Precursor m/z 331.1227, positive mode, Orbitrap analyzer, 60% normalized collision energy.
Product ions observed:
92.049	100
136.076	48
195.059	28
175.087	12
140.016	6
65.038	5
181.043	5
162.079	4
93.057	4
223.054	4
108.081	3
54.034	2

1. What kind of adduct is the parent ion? [M+H]+
2. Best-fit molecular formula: C16H18N4O2S
3. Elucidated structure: CCc1cc(=O)n2c(n1)SCC2CC(=O)NCc1ccncc1
